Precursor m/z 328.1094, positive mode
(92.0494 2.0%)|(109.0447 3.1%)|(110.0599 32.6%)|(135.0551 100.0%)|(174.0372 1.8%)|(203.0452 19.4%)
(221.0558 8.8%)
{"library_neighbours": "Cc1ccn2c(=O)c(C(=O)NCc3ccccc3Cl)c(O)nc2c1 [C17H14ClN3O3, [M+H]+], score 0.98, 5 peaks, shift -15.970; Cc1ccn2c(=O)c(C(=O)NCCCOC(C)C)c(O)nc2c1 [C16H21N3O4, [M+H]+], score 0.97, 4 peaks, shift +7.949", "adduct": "[M+H]+", "neutral_mass": "327.1019", "formula": "C17H14FN3O3", "precursor_ion": "C17H15FN3O3+", "fragments": "203.0452 C10H7N2O3+; 135.0551 C7H7N2O+; 109.0447 C7H6F+", "diagnostic_ions": "109.0447 = fluorobenzyl", "smiles": "Cc1cccn2c(=O)c(C(=O)NCc3ccc(F)cc3)c(O)nc12", "instrument": "Orbitrap ID-X", "collision_energy": "60% (normalized)"}
